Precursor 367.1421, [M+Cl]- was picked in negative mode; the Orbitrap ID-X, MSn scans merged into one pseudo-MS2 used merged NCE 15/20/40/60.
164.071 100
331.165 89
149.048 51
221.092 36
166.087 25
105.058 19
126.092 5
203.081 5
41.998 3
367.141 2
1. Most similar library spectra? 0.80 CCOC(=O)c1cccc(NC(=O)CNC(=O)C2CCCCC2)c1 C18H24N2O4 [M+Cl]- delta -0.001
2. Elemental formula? C18H24N2O4
3. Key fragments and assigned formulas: 331.165 C18H23N2O4-; 221.092 C11H13N2O3-; 164.071 C9H10NO2-
4. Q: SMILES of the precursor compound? COC(=O)c1ccc(NC(=O)CNC(=O)C2CCCCC2)c(C)c1
